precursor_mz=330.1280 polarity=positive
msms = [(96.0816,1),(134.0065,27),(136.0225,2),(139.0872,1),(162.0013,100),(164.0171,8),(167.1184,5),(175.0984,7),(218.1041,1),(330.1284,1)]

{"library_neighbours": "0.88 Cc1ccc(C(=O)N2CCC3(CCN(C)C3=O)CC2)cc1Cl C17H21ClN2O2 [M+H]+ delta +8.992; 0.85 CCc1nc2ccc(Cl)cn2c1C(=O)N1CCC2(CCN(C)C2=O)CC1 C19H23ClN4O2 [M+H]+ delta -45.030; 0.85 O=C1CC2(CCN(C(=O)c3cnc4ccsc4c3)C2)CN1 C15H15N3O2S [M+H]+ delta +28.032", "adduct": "[M+H]+", "candidate_formulas": "C15H13F2N7 (+2.0 ppm), C15H24NO3PS (-2.2 ppm), C17H19N3O2S (+2.8 ppm), C11H22Cl2FN5O (+6.6 ppm); 53 CHNOPSFCl formulas within 10 ppm", "formula": "C17H19N3O2S", "rdbe": "10", "smiles": "CN1CCC2(CCN(C(=O)c3cnc4ccsc4c3)CC2)C1=O", "instrument": "Bruker timsTOF Pro 2", "collision_energy": "40 eV", "ccs": "178.7"}
